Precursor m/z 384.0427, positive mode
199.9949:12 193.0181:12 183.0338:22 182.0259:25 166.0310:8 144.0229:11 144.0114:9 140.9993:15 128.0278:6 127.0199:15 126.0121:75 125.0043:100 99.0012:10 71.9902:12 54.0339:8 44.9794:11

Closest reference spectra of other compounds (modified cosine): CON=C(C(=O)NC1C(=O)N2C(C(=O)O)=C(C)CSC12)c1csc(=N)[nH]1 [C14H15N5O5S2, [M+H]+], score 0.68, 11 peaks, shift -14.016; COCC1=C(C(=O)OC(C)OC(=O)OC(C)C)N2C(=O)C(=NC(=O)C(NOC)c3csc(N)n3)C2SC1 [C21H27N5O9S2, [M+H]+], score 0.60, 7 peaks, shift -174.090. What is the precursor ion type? [M+H]+. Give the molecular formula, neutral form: C13H13N5O5S2. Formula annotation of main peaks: 193.0181 C7H5N4OS+; 183.0338 C6H7N4OS+; 144.0229 C4H6N3OS+; 140.9993 C4H3N3OS+; 127.0199 C4H5N3S+; 126.0121 C4H4N3S+; 125.0043 C4H3N3S+; 71.9902 C2H2NS+. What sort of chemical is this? Organoheterocyclic compounds > Lactams > Beta lactams. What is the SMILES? CON=C(C(=O)NC1C(=O)N2C(C(=O)O)=CCSC12)c1csc(N)n1. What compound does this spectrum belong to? ceftizoxime. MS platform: Orbitrap ID-X. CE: NCE 60%.
